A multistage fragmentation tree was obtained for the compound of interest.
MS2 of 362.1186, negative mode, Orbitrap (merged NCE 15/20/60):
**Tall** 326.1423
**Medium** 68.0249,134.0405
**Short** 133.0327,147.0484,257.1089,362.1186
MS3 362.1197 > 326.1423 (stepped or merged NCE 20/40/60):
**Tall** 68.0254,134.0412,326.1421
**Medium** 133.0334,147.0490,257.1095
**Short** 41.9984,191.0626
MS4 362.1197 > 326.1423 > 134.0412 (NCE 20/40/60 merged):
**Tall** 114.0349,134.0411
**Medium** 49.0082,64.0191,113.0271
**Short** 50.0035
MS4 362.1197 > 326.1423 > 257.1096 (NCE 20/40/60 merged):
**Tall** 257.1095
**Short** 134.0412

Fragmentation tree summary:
C17H18ClFN5O- -(ClH)-> C17H17FN5O- -(C9H12N4O)-> C8H5FN-
C17H18ClFN5O- -(ClH)-> C17H17FN5O- -(C2H3N3)-> C15H14FN2O-
1. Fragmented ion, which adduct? [M+Cl]-
2. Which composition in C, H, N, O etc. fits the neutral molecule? C17H18FN5O
3. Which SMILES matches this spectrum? O=C(c1cc2cc(F)ccc2[nH]1)N1CCCC(Cn2ccnn2)C1
